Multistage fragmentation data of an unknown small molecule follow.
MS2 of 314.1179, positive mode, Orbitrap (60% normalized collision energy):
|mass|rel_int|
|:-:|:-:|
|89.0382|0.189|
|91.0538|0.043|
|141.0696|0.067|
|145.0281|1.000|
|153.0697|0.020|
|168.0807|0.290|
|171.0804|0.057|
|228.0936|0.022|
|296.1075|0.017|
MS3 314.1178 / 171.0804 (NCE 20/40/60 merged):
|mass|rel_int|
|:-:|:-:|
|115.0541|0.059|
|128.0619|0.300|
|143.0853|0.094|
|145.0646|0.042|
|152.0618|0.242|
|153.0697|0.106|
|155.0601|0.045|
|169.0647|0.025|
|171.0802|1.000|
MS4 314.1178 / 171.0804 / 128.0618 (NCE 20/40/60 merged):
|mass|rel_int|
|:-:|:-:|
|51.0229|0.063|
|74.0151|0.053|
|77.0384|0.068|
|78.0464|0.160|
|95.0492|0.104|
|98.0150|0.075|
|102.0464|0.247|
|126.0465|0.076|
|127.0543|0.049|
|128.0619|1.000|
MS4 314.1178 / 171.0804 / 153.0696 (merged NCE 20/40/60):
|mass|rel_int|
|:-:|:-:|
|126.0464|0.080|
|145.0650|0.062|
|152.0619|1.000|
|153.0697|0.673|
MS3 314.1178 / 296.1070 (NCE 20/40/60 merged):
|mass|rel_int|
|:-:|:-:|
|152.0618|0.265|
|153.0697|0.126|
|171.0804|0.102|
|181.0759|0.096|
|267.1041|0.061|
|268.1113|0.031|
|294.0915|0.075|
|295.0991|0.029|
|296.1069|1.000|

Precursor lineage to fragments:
C21H16NO2+, minus H2O gives C21H14NO+
ADDUCT	[M+H]+
FORMULA	C21H15NO2
SMILES	O=C(Nc1ccc2c3c(cccc13)CC2)c1cc2ccccc2o1
NAME	N-(1,2-dihydro-5-acenaphthylenyl)-1-benzofuran-2-carboxamide
